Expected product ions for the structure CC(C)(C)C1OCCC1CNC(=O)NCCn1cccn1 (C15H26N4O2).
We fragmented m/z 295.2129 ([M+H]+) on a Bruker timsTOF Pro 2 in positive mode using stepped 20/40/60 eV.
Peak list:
SMALL:
68.0500; 81.0704
MEDIUM:
69.0452; 70.0291; 87.0557; 95.0612; 99.0561; 158.1548; 227.1757; 295.2133
LARGE:
112.0878; 138.0672
